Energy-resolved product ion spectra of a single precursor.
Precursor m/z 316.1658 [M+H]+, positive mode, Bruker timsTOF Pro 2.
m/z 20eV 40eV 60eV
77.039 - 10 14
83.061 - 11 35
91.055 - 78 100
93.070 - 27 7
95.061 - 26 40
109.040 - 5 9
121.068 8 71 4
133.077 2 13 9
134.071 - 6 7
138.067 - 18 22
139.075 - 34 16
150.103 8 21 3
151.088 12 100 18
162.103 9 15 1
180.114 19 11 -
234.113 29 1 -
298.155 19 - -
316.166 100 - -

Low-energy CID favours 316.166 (C17H22N3O3+), whereas high-energy CID favours 91.055 (C7H7+).
Formula	C17H21N3O3
Smiles	Cc1ccc(OCC(=O)NC2CCOC2c2ccnn2C)cc1
Name	N-[(2S,3S)-2-(1-methyl-1H-pyrazol-5-yl)oxolan-3-yl]-2-(4-methylphenoxy)acetamide
